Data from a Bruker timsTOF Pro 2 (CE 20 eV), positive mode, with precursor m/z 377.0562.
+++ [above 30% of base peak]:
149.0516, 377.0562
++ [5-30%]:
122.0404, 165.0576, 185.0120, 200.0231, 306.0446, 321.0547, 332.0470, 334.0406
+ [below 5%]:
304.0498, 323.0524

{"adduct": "[M+H]+", "candidate_formulas": "C15H10ClFN6O3 (+0.6 ppm), C17H19Cl2FO2S (+6.0 ppm), C23H11ClF2O (+6.0 ppm); 190 CHNOPSFCl formulas within 10 ppm", "formula": "C15H10ClFN6O3", "fragments": "165.0576 C7H6FN4+", "smiles": "O=C(Cn1nnc(-c2ccc(F)cc2)n1)Nc1ccc([N+](=O)[O-])cc1Cl"}
